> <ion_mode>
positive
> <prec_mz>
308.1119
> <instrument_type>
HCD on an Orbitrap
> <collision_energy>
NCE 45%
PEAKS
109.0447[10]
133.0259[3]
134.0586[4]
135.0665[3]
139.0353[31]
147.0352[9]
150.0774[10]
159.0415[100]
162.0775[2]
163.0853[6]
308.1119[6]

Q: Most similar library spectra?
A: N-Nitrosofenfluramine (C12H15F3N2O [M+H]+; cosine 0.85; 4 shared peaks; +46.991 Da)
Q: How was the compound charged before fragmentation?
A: [M+H]+
Q: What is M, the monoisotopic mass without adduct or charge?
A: 307.1045
Q: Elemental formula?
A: C14H12F3N5
Q: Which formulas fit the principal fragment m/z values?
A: 163.0853 C7H9N5+; 159.0415 C8H6F3+; 150.0774 C6H8N5+; 139.0353 C8H5F2+; 134.0586 C6H6N4+; 109.0447 C7H6F+
Q: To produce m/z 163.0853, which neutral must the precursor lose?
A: C7H4F3
Q: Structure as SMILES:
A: Cn1ncc2c(NCCc3ccc(F)c(F)c3F)ncnc21
